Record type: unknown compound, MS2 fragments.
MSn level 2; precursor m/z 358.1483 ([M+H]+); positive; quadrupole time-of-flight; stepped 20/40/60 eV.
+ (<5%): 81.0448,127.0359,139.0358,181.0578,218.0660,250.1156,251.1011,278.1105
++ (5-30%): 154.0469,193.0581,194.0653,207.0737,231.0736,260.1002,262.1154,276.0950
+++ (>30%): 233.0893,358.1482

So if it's [M+H]+, the molecule itself is 358.1483 - 1.0073 = 357.1410 Da.
Candidates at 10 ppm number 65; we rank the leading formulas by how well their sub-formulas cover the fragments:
C18H17F2N5O +2.5 ppm, 98%
C12H19N7O6 +3.8 ppm, 94%
C11H28N5O2PS2 -3.3 ppm, 87%
C10H24FN7O2S2 -1.9 ppm, 86%
Best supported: C18H17F2N5O, mass error +2.5 ppm, RDBE 12.
Proposed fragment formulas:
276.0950 C14H12F2N3O+, loss of C4H6N2
262.1154 C14H14F2N3+, loss of C4H4N2O
260.1002 C14H12F2N3+, loss of C4H6N2O
233.0893 C13H11F2N2+, loss of C5H7N3O
231.0736 C13H9F2N2+, loss of C5H9N3O
218.0660 C12H8F2N2+, loss of C6H10N3O
207.0737 C11H9F2N2+, loss of C7H9N3O
194.0653 C10H8F2N2+, loss of C8H10N3O
193.0581 C10H7F2N2+, loss of C8H11N3O
Annotation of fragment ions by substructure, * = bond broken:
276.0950 *C(=O)NC1CCc2nc(-c3ccc(F)cc3F)cn2C1
233.0893 *C1CCc2nc(-c3ccc(F)cc3F)cn2C1
231.0736 *C1CCc2nc(-c3ccc(F)cc3F)cn2C1
218.0660 *CCc1nc(-c2ccc(F)cc2F)cn1C*
Solution: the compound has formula C18H17F2N5O and SMILES C(C(=O)NC1CCc2nc(-c3ccc(F)cc3F)cn2C1)n1cccn1.
